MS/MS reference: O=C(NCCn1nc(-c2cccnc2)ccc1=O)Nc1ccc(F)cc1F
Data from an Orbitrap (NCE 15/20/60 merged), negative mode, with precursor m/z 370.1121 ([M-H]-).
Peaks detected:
[41.0028] 9 "C2HO-", [41.9981] 37 "CNO-", [108.0252] 3 "C6H3FN-", [128.0313] 41 "C6H4F2N-", [171.0370] 21 "C7H5F2N2O-", [172.0513] 100 "C9H6N3O-", [197.0529] 8 "C9H7F2N2O-", [370.1109] 13 "C18H14F2N5O2-"
